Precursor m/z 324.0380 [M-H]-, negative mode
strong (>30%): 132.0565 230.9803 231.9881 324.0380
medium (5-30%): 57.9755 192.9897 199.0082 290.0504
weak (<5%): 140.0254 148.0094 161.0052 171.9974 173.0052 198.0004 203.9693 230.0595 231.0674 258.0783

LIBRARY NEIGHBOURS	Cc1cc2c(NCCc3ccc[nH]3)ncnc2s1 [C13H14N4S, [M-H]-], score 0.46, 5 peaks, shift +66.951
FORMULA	C15H11N5S2
FRAGMENTS	231.9881 C9H4N4S2-, 230.9803 C9H3N4S2-, 171.9974 C8H2N3S-
SMILES	Cc1ccncc1Nc1nc(-c2ccc3nsnc3c2)cs1
INSTRUMENT	Orbitrap ID-X, MSn scans merged into one pseudo-MS2
COLLISION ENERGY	merged NCE 20/40/45/60
